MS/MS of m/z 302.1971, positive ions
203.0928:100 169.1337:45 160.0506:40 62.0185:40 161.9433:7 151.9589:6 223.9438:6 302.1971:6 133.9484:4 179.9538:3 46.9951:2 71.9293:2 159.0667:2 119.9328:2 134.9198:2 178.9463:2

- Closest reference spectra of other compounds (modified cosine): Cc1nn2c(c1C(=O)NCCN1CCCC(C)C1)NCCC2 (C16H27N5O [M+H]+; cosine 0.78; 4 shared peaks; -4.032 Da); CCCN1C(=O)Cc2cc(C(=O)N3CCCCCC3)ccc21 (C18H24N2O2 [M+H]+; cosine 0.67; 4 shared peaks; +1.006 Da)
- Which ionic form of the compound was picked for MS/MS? [M+H]+
- MolecularFormula: C16H23N5O
- IHD? 8
- SMILES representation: CC1CCCN(CCNC(=O)c2c(N)nn3ccccc23)C1
- MS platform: Orbitrap ID-X
- Which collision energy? 30% (normalized)
